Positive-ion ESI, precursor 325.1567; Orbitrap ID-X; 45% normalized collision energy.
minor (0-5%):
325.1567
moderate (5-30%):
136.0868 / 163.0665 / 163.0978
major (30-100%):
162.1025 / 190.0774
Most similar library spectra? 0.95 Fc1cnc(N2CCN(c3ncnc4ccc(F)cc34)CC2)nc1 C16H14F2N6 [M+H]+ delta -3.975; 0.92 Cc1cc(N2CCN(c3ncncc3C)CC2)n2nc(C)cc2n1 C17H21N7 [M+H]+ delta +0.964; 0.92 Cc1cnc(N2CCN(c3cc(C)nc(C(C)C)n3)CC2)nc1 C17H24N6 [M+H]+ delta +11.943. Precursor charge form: [M+H]+. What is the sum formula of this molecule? C17H17FN6. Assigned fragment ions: 190.0774 C10H9FN3+; 163.0978 C8H11N4+; 162.1025 C9H12N3+; 136.0868 C7H10N3+. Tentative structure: Cc1ccnc(N2CCN(c3ncnc4cc(F)ccc34)CC2)n1.
